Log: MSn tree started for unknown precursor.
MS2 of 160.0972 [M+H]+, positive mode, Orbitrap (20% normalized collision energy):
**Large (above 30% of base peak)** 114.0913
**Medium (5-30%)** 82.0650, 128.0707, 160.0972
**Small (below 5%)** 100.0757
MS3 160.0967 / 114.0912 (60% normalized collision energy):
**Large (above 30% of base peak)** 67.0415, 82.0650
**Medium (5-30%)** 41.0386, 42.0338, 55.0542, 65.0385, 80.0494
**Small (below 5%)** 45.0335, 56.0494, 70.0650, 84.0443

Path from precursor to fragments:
C7H14NO3+, minus CH2O2 gives C6H12NO+
1. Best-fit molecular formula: C7H13NO3
2. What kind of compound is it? Organic acids and derivatives / Carboxylic acids and derivatives
3. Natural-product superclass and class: Alkaloids / Ornithine alkaloids / Pyrrolidine alkaloids
4. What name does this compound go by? (2S,4S)-4-Methoxy-1-methylpyrrolidine-2-carboxylic acid
5. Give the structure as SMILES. O=C(O)C1CC(OC)CN1C
6. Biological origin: Petiveria alliacea
